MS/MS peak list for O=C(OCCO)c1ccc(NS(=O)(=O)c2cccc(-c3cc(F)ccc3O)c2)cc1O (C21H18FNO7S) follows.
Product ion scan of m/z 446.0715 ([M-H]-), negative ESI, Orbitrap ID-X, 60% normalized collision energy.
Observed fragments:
- 5-30%: 65.9981; 92.0138; 134.0244; 197.9860; 227.0507; 267.0124; 274.0666; 320.0717
- above 30% of base peak: 153.9964; 186.0481; 226.0666; 302.0613
